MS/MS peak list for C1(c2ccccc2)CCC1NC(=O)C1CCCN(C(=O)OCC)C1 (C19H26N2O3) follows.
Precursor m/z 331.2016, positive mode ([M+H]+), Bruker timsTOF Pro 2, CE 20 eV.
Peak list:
mz,intensity,formula
84.0807,5,C5H10N+
112.0760,6,C6H10NO+
131.0859,20,C10H11+
155.0818,2,C7H11N2O2+
156.1021,5,C8H14NO2+
181.0975,2,C9H13N2O2+
184.0976,4,C9H14NO3+
257.1650,3,C16H21N2O+
285.1603,100,C17H21N2O2+
331.2018,19,C19H27N2O3+
